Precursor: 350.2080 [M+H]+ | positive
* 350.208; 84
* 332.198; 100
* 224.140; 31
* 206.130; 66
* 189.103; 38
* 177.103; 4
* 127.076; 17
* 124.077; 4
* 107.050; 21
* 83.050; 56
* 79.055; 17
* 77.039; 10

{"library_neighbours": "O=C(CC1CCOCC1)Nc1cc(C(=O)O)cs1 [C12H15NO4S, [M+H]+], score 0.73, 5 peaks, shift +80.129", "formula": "C18H27N3O4", "precursor_ion": "C18H28N3O4+", "fragments": "332.198 C18H26N3O3+; 206.130 C11H16N3O+; 83.050 C5H7O+", "smiles": "O=C(CC1CCOCC1)NCC1CC(c2nc(C3CC3)no2)CC1O", "instrument": "Bruker timsTOF Pro 2", "collision_energy": "20/40/60 eV combined", "ccs": "183.9"}
